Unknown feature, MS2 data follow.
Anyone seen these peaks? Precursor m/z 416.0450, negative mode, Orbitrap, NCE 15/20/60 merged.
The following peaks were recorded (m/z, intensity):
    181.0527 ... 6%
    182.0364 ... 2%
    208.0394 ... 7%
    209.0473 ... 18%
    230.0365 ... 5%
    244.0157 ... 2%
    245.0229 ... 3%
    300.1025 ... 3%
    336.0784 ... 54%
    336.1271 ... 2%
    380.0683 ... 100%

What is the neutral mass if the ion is [M+Cl]-? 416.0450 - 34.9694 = 381.0756 Da.
Mass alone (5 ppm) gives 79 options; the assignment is C21H16ClNO4, error -3.1 ppm, RDBE 14.
Identify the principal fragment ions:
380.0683 C21H15ClNO4-, loss of hydrogen chloride (ClH)
336.0784 C20H15ClNO2-, loss of CHClO2
209.0473 C13H7NO2-, loss of C8H9Cl2O2
208.0394 C13H6NO2-, loss of C8H10Cl2O2
Annotation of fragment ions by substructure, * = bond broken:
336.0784 *c1cc(NC(=O)c2ccc(OCc3ccccc3)cc2)ccc1Cl
It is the C21H16ClNO4 compound drawn as O=C(Nc1ccc(Cl)c(C(=O)O)c1)c1ccc(OCc2ccccc2)cc1.
